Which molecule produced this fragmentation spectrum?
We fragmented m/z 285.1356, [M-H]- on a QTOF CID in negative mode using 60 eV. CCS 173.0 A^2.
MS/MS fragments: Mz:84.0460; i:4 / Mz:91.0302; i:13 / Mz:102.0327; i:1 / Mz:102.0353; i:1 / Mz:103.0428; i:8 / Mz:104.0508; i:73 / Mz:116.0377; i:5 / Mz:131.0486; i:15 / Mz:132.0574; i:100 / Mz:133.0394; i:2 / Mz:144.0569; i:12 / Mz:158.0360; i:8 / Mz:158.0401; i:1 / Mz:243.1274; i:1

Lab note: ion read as [M-H]-, so M = 285.1356 + 1.0073 = 286.1429 Da.
Elemental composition C15H18N4O2 (-0.3 ppm, RDBE 9), picked from 24 formulas within 10 ppm.
So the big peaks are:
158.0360 C8H4N3O-, loss of C7H13NO
144.0569 C8H6N3-, loss of C7H11NO2
132.0574 C7H6N3-, loss of C8H11NO2
116.0377 C7H4N2-, loss of C8H13N2O2
84.0460 C4H6NO-, loss of C11H11N3O
Cleaved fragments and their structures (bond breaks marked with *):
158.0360 *C(=O)Nc1ccc2c[nH]nc2c1
132.0574 *Nc1ccc2c[nH]nc2c1
116.0377 *c1ccc2c[nH]nc2c1
These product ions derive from CC(=O)N1CCCC(C(=O)Nc2ccc3c[nH]nc3c2)C1, molecular formula C15H18N4O2.
